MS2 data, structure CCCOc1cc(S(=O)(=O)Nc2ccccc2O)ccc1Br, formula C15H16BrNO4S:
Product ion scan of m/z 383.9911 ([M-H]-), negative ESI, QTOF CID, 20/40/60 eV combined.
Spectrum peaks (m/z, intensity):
large: 276.9544 [C9H10BrO3S-]; 78.9196 [Br-]. medium: 170.9452 [C6H4BrO-]; 383.9936 [C15H15BrNO4S-]. small: 154.9508 [C6H4Br-].
Collision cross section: 179.3
